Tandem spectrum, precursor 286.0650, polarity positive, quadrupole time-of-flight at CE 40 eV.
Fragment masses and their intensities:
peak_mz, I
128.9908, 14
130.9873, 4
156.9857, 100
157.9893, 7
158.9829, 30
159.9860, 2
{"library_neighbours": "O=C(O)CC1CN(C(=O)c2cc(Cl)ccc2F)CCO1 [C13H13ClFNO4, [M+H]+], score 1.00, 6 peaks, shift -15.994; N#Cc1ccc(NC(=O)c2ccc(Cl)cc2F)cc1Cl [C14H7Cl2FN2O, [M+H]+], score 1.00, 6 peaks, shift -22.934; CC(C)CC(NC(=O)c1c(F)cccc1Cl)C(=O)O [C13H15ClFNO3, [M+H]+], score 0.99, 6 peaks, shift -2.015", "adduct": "[M+H]+", "formula": "C13H13ClFNO3", "groups": "carboxylic acid, amide, benzene ring, piperidine, aryl fluoride, aryl chloride", "smiles": "C(=O)(c1ccc(Cl)cc1F)N1CCC(C(=O)O)CC1", "name": "1-(4-chloro-2-fluorobenzoyl)piperidine-4-carboxylic acid"}
